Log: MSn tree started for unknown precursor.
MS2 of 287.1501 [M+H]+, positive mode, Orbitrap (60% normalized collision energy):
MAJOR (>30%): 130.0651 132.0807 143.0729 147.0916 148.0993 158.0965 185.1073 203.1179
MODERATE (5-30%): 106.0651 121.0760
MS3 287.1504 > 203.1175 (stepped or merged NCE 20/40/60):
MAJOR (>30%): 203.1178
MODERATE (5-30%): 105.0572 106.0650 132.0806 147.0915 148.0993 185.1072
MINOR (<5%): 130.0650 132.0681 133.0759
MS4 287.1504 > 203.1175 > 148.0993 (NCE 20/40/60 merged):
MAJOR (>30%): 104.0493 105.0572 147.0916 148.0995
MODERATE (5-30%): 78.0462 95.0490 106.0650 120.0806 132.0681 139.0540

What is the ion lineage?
C15H19N4O2+ -(C3H4N2O)-> C12H15N2O+ -(C3H3O)-> C9H12N2+
Formula: C15H18N4O2
Smiles: Cc1noc(C(C)Nc2ccc3c(c2)CCCC(=O)N3)n1
